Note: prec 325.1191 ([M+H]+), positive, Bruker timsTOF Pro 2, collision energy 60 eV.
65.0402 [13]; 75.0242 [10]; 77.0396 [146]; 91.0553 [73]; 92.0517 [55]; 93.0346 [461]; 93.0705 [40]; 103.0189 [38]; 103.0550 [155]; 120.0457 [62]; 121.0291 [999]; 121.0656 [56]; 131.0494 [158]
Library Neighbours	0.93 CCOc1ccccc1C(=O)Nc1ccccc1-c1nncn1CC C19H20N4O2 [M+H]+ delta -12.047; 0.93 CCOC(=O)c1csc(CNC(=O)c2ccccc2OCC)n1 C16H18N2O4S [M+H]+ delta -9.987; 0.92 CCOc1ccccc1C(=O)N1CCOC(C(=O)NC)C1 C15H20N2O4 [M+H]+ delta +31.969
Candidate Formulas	C18H16N2O4 (+2.5 ppm), C10H20N4O6S (+4.5 ppm), C12H18F2N2O6 (-4.5 ppm), C14H20F3O3P (+5.0 ppm), C8H18Cl2N10 (+7.8 ppm); 62 CHNOPSFCl formulas within 10 ppm
Formula	C18H16N2O4
Groups	amide; imide; benzene ring
Smiles	c1cccc(C(=O)Nc2ccc3c(c2)C(=O)N(C)C3=O)c1OCC
